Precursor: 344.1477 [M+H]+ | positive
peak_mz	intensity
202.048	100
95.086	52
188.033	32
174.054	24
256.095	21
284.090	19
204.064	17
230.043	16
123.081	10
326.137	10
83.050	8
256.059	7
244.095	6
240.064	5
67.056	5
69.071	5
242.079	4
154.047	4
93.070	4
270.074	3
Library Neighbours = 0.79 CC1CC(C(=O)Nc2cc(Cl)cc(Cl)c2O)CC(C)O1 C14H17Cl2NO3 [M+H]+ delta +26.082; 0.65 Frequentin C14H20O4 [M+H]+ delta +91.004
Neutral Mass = 343.1395
Candidate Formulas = C14H21F4NO4 (-0.7 ppm), C12H26FN3O3S2 (+1.3 ppm), C13H26ClNO7 (+1.9 ppm), C17H20F3NO3 (+2.6 ppm), C23H21NS (+2.8 ppm); 56 CHNOPSFCl formulas within 10 ppm
Formula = C17H20F3NO3
Groups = amide, benzene ring, trifluoromethyl
Smiles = CC1CC(C(=O)N2CCOc3ccc(C(F)(F)F)cc32)CC(C)O1
Instrument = Bruker timsTOF Pro 2
Collision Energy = 40 eV
Ccs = 175.2
